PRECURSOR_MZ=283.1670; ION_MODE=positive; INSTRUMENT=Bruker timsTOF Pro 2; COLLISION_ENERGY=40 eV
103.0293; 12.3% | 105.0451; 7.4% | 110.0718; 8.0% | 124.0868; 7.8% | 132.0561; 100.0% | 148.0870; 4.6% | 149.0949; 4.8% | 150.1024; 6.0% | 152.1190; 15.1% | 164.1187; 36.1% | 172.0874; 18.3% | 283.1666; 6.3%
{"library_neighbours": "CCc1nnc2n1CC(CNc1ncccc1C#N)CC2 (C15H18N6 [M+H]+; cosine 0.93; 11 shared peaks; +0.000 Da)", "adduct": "[M+H]+", "formula": "C15H18N6", "smiles": "CCc1nnc2n1CC(CNc1ccc(C#N)cn1)CC2", "name": "6-[({3-ethyl-5H,6H,7H,8H-[1,2,4]triazolo[4,3-a]pyridin-6-yl}methyl)amino]pyridine-3-carbonitrile"}
